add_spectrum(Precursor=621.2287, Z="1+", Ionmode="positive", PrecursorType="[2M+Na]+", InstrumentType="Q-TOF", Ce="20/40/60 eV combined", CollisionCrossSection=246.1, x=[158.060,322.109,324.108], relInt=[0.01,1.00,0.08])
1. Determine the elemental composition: C14H21NO4S
2. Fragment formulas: 322.109 C14H21NNaO4S+
3. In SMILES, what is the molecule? COc1ccc(OC)c(S(=O)(=O)N2CCCCC2C)c1
